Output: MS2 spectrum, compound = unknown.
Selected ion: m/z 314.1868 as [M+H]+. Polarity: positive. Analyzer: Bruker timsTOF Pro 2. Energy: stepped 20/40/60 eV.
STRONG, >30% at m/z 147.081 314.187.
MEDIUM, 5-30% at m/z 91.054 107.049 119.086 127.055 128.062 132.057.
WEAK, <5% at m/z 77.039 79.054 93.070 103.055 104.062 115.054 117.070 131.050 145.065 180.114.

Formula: C18H23N3O2
Smiles: C1COc2ccc(CCN3CCC(c4noc(C)n4)CC3)cc21
